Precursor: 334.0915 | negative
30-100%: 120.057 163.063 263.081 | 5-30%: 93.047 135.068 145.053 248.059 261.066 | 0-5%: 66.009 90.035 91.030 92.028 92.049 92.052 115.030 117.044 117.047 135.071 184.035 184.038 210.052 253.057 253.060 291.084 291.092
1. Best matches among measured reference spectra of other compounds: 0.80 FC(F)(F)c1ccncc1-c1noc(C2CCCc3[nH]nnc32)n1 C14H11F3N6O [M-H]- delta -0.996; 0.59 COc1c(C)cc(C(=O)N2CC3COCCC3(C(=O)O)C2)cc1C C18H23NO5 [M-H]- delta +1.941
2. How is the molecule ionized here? [M-H]-
3. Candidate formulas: C15H12F3N5O (-1.8 ppm), C11H21Cl2F2N3O2 (+2.6 ppm), C12H18F5NO2S (+2.8 ppm), C12H13F4N5O2 (-5.3 ppm); 73 CHNOPSFCl formulas within 10 ppm
4. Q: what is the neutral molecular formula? C15H12F3N5O
5. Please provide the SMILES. FC(F)(F)c1cccc(-c2noc(C3CCCc4[nH]nnc43)n2)c1
6. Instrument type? Bruker timsTOF Pro 2
7. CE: 40 eV
8. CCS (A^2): 174.9
